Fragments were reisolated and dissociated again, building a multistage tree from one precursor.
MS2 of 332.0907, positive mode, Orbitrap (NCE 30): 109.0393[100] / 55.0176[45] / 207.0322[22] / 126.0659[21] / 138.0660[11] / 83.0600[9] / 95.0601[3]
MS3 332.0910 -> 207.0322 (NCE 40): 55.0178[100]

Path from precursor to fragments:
C15H15ClN5O2+ -(C5H7N3O)-> C10H8ClN2O+
ADDUCT	[M+H]+
FORMULA	C15H14ClN5O2
SMILES	Cn1nccc1C(=O)NCCc1nc(-c2cccc(Cl)c2)no1
